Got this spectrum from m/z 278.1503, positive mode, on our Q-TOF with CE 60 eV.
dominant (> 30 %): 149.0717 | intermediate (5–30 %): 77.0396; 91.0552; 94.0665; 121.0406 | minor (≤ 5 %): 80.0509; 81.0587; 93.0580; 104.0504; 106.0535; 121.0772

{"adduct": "[M+H]+", "candidate_formulas": "C14H19N3O3 (+1.4 ppm), C12H21F2N3S (+2.2 ppm), C12H24NO4P (-4.6 ppm); 11 CHNOPSFCl formulas within 10 ppm", "formula": "C14H19N3O3", "smiles": "[nH]1nc(C(=O)NC2CCC(C(=O)O)C2)c2c1CCCC2"}
